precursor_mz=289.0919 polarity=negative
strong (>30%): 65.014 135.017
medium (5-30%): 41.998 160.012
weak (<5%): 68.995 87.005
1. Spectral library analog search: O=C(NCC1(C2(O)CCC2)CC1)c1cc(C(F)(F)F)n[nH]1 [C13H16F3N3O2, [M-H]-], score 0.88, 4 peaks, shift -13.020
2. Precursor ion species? [M-H]-
3. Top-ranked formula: C11H13F3N4O2
4. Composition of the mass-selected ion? C11H12F3N4O2-
5. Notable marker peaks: 41.998 = cyanate
6. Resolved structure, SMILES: NC(=O)C1CCCN(C(=O)c2cc(C(F)(F)F)[nH]n2)C1
7. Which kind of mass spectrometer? Orbitrap ID-X
8. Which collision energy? NCE 60
